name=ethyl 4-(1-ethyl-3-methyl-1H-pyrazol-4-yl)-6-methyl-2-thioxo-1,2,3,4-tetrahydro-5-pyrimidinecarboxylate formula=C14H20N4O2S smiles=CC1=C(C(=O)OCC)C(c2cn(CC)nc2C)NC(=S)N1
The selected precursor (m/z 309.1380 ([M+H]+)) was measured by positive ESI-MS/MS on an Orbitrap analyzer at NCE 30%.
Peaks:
{"mz": [111.0915, 155.0636, 171.0222, 176.1182, 199.0535, 204.1131, 250.1549, 309.1378], "intensity": [737, 165, 304, 543, 815, 432, 541, 999], "ann": ["C6H11N2+", "C7H11N2S+", "C6H7N2O2S+", "C10H14N3+", "C8H11N2O2S+", "C11H14N3O+", "C13H20N3O2+", "C14H21N4O2S+"]}
